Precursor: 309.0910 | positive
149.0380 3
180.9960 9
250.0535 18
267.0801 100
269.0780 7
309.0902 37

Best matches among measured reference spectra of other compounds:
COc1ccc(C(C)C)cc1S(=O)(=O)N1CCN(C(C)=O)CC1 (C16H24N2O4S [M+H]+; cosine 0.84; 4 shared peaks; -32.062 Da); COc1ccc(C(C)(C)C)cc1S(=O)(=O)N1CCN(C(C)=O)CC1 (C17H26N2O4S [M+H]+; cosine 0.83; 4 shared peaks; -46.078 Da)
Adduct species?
[M+H]+
What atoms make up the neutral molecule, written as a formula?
C14H16N2O4S
Which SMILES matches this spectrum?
CC(=O)NC1CCN(S(=O)(=O)c2cccc3ccoc23)C1
MS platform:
Bruker timsTOF Pro 2
CE:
20 eV
CCS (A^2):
161.3
